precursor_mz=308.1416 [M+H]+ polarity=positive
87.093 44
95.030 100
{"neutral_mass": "307.1332", "formula": "C15H18FN3O3", "smiles": "CN1CCN(C(=O)CNC(=O)c2ccc(F)cc2)CCC1=O", "instrument": "Bruker timsTOF Pro 2", "collision_energy": "60 eV"}
